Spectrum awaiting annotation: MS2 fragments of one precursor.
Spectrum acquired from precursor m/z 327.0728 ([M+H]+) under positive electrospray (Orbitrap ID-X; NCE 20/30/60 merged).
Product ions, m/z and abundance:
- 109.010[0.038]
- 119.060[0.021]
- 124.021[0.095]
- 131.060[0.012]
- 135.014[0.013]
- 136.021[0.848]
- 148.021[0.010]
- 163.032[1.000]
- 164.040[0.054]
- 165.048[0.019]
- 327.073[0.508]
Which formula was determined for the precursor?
C16H15N4S2+
Q: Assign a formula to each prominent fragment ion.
164.040 C8H8N2S+; 163.032 C8H7N2S+; 136.021 C7H6NS+
Anyone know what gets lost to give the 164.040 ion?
C8H7N2S
Formula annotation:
C16H14N4S2
Candidate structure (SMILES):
c1ccc2c(c1)N=C(NNC1=Nc3ccccc3SC1)CS2
